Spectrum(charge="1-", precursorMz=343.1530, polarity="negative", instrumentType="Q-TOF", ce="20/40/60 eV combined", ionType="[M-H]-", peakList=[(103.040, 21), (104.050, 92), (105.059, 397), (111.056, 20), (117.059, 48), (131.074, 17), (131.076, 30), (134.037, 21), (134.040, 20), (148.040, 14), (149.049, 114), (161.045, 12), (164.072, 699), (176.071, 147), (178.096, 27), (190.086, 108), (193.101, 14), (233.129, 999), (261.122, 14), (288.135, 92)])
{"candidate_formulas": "C10H26Cl2N8O (-1.1 ppm), C16H20N6O3 (+1.7 ppm), C18H26F2O2S (-5.5 ppm), C16H25FN2O3S (+9.5 ppm); 58 CHNOPSFCl formulas within 10 ppm", "formula": "C16H20N6O3", "fragments": "149.049 C6H5N4O-, 131.076 C9H9N-, 117.059 C8H7N-, 105.059 C7H7N-, 104.050 C7H6N-", "smiles": "COC(=O)c1ccc(N2CCN(C(=O)Cn3cnnn3)C(C)C2)cc1"}
